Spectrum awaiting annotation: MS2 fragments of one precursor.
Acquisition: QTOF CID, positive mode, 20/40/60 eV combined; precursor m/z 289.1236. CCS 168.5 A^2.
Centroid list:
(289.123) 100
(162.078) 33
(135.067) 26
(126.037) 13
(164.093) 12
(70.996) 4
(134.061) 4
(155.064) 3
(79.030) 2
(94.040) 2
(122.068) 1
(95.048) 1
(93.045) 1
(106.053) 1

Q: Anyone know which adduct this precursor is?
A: [M+H]+
Q: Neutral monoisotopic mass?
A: 288.1157
Q: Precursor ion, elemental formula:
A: C13H17N6S+
Q: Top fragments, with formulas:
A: 162.078 C7H8N5+; 135.067 C6H7N4+; 126.037 C6H8NS+
Q: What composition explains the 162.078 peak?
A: C7H8N5+
Q: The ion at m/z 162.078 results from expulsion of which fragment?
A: C6H9NS
Q: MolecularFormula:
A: C13H16N6S
Q: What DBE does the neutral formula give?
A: 9
Q: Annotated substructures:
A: aniline nitrogen; thiazole
Q: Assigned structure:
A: CCc1nc(CN(C)c2ccc3nc(C)nn3n2)cs1
Q: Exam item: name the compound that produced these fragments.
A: N-[(2-ethyl-1,3-thiazol-4-yl)methyl]-N,2-dimethyl-[1,2,4]triazolo[1,5-b]pyridazin-6-amine
